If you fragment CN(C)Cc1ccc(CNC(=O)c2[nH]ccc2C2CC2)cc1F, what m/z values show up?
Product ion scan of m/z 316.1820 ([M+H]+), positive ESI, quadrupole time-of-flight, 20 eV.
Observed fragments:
109.046:100[C7H6F+] 316.182:32[C18H23FN3O+] 271.125:31[C16H16FN2O+] 162.080:24[C9H10N2O+] 106.066:6 183.130:6[C10H16FN2+] 134.061:5[C8H8NO+] 161.071:5[C9H9N2O+] 123.061:4[C8H8F+] 108.082:3
Collision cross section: 185.4
